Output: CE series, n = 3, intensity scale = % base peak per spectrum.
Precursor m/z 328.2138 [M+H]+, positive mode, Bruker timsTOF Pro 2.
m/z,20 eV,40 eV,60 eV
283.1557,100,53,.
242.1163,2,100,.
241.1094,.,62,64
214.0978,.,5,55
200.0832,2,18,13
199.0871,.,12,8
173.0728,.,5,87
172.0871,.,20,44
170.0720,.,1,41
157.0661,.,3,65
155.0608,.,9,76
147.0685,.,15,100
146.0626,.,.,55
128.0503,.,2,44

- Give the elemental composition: C18H25N5O
- Can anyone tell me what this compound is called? N-cyclopropyl-N-[2-(dimethylamino)ethyl]-3-[(1-methyl-1H-pyrazol-4-yl)amino]benzamide
- In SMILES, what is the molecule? CN(C)CCN(C(=O)c1cccc(Nc2cnn(C)c2)c1)C1CC1
